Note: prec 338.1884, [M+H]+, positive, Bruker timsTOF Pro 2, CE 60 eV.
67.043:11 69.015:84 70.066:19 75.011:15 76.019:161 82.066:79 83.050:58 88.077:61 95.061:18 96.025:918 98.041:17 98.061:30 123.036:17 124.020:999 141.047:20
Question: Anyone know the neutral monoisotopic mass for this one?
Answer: 337.1802
Question: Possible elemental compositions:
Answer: C10H24FN9OS (+0.8 ppm), C16H29ClFNO3 (-2.6 ppm), C17H24FN3O3 (+2.8 ppm), C25H23N (-5.7 ppm), C14H26ClF2N5 (-10.0 ppm); 31 CHNOPSFCl formulas within 10 ppm
Question: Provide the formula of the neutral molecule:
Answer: C17H24FN3O3
Question: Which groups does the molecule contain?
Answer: amide, tertiary amine, pyridine, morpholine, aryl fluoride
Question: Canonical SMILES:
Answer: CCOC1CC(CNC(=O)c2ccncc2F)(N2CCOCC2)C1
